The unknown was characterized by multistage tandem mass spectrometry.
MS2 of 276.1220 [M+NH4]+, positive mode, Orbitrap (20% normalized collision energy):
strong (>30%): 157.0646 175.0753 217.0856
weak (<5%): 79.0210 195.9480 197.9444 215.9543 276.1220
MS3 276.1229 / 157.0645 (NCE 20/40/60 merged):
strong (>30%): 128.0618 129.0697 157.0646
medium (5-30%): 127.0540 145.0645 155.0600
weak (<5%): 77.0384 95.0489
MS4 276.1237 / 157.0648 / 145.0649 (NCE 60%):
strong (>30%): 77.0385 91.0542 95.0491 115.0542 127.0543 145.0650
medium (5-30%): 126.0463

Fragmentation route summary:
C15H18NO4+, minus C4H9NO3 gives C11H9O+, minus C gives C10H9O+
FORMULA	C15H14O4
CLASS	Naphthalenes
NAME	Acetomenaphthone
SMILES	CC(=O)Oc1cc(C)c(OC(C)=O)c2ccccc12
